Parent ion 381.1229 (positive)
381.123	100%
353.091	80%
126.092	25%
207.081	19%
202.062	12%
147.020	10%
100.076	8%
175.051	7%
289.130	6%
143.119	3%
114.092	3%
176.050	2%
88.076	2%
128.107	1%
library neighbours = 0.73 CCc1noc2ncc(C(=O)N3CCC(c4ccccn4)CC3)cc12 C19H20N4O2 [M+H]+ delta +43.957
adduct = [M+H]+
formula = C16H20N4O5S
fragments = 353.091 C14H17N4O5S+, 202.062 C10H8N3O2+, 175.051 C9H7N2O2+, 147.020 C7H3N2O2+
smiles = CCc1noc2ncc(C(=O)N3CC(S(=O)(=O)N4CCOCC4)C3)cc12
name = 4-[(1-{3-ethyl-[1,2]oxazolo[5,4-b]pyridine-5-carbonyl}azetidin-3-yl)sulfonyl]morpholine
instrument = Bruker timsTOF Pro 2
collision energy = 20 eV
ccs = 193.9
